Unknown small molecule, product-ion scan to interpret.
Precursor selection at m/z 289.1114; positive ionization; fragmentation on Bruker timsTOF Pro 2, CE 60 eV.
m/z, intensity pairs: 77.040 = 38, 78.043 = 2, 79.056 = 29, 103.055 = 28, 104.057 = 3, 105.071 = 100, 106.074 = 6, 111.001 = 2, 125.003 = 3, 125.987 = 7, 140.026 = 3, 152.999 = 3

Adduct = [M+H]+
Neutral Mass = 288.1029
Precursor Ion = C16H18ClN2O+
Fragments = 105.071 C8H9+, 79.056 C6H7+, 77.040 C6H5+
Diagnostic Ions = 77.040 = phenyl
Formula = C16H17ClN2O
Rdbe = 9
Groups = amide; aniline nitrogen; benzene ring; aryl chloride
Smiles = CNC(=O)c1ccc(NCc2cccc(C)c2)cc1Cl
